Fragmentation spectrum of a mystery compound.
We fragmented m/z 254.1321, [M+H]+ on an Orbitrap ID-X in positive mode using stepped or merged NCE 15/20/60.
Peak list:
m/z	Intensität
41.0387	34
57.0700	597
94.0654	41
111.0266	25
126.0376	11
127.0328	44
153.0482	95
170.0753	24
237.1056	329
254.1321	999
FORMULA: C12H19N3OS
NAME: N-[(6S)-6-amino-4,5,6,7-tetrahydro-1,3-benzothiazol-2-yl]-2,2-dimethylpropanamide
SMILES: C(=O)(Nc1nc2c(s1)CC(N)CC2)C(C)(C)C
